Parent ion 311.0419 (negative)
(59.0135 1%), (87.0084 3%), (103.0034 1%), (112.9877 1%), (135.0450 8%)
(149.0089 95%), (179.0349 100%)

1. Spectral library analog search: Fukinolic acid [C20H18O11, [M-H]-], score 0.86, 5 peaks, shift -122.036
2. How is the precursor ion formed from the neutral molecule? [M-H]-
3. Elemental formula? C13H12O9
4. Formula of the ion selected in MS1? C13H11O9-
5. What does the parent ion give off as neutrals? C9H6O3 (a caffeoyl unit) to 149.0089
6. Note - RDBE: 8
7. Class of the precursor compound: Cinnamic acids and derivatives / Hydroxycinnamic acids and derivatives
8. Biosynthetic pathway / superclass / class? Shikimates and Phenylpropanoids > Phenylpropanoids (C6-C3)
9. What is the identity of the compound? caftaric acid
10. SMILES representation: O=C(C=Cc1ccc(O)c(O)c1)OC(C(=O)O)C(O)C(=O)O
11. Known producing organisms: Vitis vinifera, Echinacea purpurea and 25 more
12. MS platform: Orbitrap ID-X
13. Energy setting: 20% (normalized)
